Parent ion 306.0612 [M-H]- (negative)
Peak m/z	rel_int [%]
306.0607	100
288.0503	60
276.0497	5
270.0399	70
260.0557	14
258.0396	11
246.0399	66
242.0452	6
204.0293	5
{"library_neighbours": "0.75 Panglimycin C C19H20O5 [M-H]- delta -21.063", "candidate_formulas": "C14H13NO7 (-2.4 ppm), C10H9F4N5O2 (-2.5 ppm), C7H18FN3O5S2 (+4.2 ppm); 27 CHNOPSFCl formulas within 5 ppm", "formula": "C14H13NO7", "fragments": "288.0503 C14H10NO6-, 270.0399 C14H8NO5-, 246.0399 C12H8NO5-", "class": "Benzoquinolines", "np_class": "Alkaloids > Tyrosine alkaloids", "name": "Narciclasine", "smiles": "O=C1NC2C(=CC(O)C(O)C2O)c2cc3c(c(O)c21)OCO3", "reported_from": "Hymenocallis littoralis, Lycoris sanguinea, Lycoris radiata, Lycoris longituba and others", "instrument": "Orbitrap ID-X", "collision_energy": "20% (normalized)"}
